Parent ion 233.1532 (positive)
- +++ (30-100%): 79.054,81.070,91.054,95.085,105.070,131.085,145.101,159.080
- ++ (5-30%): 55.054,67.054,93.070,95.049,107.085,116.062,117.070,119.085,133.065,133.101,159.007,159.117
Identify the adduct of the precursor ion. [M+H]+. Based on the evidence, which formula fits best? C15H20O2. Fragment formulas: 131.085 C10H11+, 105.070 C8H9+, 91.054 C7H7+, 81.070 C6H9+, 79.054 C6H7+. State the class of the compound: Lipids and lipid-like molecules > Prenol lipids > Terpene lactones. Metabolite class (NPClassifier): Terpenoids / Sesquiterpenoids. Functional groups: lactone. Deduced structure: O=C1OC2CC3(C)CCCC(=C)C3CC2=C1C. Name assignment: Atractylenolide II. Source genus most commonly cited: Atractylodes. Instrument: Orbitrap ID-X. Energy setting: NCE 60.
